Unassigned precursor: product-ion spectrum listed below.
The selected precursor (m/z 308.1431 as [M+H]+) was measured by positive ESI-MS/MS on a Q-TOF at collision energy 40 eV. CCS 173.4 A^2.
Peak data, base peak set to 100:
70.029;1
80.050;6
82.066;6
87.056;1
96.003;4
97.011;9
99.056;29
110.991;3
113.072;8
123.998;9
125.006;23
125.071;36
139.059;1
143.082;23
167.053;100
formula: C15H21N3O2S
smiles: CC(C)Cc1ccc(C(=O)N2CC(N3CCNC3=O)C2)s1
name: 1-{1-[5-(2-methylpropyl)thiophene-2-carbonyl]azetidin-3-yl}imidazolidin-2-one
